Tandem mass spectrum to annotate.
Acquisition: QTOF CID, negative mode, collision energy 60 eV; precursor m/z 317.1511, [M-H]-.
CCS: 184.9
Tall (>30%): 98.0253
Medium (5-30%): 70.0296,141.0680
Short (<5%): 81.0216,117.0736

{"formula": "C17H22N2O4", "smiles": "Cc1cccc(CC(CNC(=O)C2CC(=O)N(C)C2)C(=O)O)c1"}
